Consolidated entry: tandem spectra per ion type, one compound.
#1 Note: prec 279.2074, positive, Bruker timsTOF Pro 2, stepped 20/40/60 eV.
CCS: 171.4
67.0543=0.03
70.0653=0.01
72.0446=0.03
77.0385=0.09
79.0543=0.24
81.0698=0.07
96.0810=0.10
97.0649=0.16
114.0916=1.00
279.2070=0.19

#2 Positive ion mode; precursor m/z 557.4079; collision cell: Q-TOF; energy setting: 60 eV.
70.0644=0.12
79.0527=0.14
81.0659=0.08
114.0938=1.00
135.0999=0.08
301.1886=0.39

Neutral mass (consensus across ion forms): 278.2001 from 279.2074 as [M+H]+, 278.2003 from 557.4079 as [2M+H]+
Formula: C16H26N2O2
Fragments: from the [M+H]+ precursor, 114.0916 C6H12NO+; 97.0649 C6H9O+; 96.0810 C6H10N+; 79.0543 C6H7+; 77.0385 C6H5+
Smiles: O=C(NC1CCCC(C2CC2)C1)NC1CC2CCC1O2
Name: 1-(3-cyclopropylcyclohexyl)-3-{7-oxabicyclo[2.2.1]heptan-2-yl}urea
